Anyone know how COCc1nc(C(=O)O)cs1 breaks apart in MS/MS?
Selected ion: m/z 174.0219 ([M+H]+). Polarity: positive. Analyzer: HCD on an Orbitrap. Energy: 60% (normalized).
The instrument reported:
[43.0177(0.663) <C2H3O+>;44.9792(0.403);45.0333(1.000) <C2H5O+>;54.0336(0.732);70.9947(0.380);71.9899(0.187);98.0056(0.243) <C4H4NS+>;174.0217(0.330) <C6H8NO3S+>]
